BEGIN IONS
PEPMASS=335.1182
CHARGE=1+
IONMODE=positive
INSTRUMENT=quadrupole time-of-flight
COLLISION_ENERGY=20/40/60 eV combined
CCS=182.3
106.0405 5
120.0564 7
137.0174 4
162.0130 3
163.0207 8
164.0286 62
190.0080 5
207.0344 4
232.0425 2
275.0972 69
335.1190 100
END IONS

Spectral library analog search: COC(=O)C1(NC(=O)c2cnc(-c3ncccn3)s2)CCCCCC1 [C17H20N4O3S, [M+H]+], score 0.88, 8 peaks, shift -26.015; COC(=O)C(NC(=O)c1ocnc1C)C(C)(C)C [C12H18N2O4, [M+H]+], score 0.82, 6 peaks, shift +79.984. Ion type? [M+H]+. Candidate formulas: C13H12F2N8O (+2.1 ppm), C15H18N4O3S (+2.9 ppm), C16H19N2O4P (+8.0 ppm); 76 CHNOPSFCl formulas within 10 ppm. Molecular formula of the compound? C15H18N4O3S. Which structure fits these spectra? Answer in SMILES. COC(=O)C(NC(=O)c1cnc(-c2ncccn2)s1)C(C)(C)C.
